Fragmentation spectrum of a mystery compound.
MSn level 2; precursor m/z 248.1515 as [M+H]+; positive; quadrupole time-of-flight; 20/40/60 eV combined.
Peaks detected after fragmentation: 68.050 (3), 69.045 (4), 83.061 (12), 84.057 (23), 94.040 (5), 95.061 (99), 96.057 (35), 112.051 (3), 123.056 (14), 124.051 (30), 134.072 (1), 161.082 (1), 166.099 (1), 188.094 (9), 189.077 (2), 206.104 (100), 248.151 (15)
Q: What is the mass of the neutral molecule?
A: 247.1433
Q: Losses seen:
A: C3H6 (propene) to 206.104
Q: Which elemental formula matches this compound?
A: C12H17N5O
Q: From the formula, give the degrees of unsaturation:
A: 7
Q: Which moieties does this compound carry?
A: amide; pyrazole
Q: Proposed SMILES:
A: Cc1cnn(CC(=O)Nc2ccnn2C(C)C)c1
Q: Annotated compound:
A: 2-(4-methyl-1H-pyrazol-1-yl)-N-[1-(propan-2-yl)-1H-pyrazol-5-yl]acetamide
